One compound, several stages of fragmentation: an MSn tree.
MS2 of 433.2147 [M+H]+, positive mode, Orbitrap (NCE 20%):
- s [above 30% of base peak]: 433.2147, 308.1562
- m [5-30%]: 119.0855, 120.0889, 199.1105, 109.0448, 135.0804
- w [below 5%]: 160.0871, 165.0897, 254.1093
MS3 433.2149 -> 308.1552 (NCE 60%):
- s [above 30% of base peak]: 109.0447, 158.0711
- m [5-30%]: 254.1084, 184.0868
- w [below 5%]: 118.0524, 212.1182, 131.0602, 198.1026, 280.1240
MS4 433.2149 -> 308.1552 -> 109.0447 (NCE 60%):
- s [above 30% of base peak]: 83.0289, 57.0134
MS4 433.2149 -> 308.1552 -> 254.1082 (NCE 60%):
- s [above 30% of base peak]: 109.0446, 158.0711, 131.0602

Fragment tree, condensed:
C24H26FN6O+ -(C5H7N3O)-> C19H19FN3+ -(C12H13N3)-> C7H6F+
C24H26FN6O+ -(C5H7N3O)-> C19H19FN3+ -(C4H6)-> C15H13FN3+
{"formula": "C24H25FN6O", "smiles": "CN(c1nccc(=O)[nH]1)C1CCN(c2nc3ccccc3n2Cc2ccc(F)cc2)CC1", "name": "Mizolastine"}
